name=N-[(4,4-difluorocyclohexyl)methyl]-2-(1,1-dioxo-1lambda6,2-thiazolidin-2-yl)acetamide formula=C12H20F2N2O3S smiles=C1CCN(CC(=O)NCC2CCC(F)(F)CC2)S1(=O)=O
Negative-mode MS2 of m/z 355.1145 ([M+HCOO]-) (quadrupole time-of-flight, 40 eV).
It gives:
strong (>30%): 309.108 [C12H19F2N2O3S-] 289.102 [C12H18FN2O3S-] 225.142 90.986 [C2H3O2S-]
medium (5-30%): 246.152 212.056 197.111 185.109 [C9H14FN2O-] 107.016 97.049 96.046 [C5H6NO-] 63.963 [O2S-]
